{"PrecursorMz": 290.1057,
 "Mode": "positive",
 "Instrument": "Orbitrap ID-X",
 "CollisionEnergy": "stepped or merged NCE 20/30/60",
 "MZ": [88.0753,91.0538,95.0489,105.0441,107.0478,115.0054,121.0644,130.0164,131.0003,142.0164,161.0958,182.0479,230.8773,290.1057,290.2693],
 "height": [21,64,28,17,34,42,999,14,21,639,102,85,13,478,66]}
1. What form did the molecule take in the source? [M+H-H2O]+
2. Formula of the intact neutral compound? C15H18ClN3O2
3. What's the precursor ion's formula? C15H17ClN3O+
4. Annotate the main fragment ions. 182.0479 C8H9ClN3+, 161.0958 C11H13O+, 142.0164 C5H5ClN3+, 121.0644 C8H9O+, 91.0538 C7H7+
5. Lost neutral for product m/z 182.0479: C7H8O
6. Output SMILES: COc1ccc(CC(C)(O)CNc2ncc(Cl)cn2)cc1
7. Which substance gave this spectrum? 1-[(5-Chloropyrimidin-2-yl)amino]-3-(4-methoxyphenyl)-2-methylpropan-2-ol
